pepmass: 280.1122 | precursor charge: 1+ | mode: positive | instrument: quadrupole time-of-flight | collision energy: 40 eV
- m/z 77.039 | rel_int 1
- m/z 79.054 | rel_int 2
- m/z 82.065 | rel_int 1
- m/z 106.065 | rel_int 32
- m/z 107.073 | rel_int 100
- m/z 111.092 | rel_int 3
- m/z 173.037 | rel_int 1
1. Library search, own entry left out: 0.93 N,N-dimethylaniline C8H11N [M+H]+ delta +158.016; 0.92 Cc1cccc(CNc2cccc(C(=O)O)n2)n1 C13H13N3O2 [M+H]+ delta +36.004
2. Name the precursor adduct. [M+H]+
3. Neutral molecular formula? C13H17N3O2S
4. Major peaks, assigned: 107.073 C7H9N+; 106.065 C7H8N+
5. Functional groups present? aniline nitrogen; sulfonamide; benzene ring; imidazole
6. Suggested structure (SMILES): CCCn1cnc(S(=O)(=O)Nc2cccc(C)c2)c1
